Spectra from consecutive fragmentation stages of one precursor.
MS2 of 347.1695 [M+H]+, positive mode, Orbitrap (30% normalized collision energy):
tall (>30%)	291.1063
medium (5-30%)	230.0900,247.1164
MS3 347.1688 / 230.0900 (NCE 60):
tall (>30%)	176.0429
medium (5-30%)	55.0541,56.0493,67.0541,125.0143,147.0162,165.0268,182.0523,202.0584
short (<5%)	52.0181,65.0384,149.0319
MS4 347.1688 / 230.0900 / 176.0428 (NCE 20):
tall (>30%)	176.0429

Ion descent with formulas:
C15H22F3N4O2+, minus C5H11NO2 gives C10H11F3N3+, minus C4H6 gives C6H5F3N3+
Question: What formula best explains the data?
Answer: C15H21F3N4O2
Question: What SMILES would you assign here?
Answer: CC(C)(C)OC(=O)NC1CCN(c2cc(C(F)(F)F)ncn2)CC1
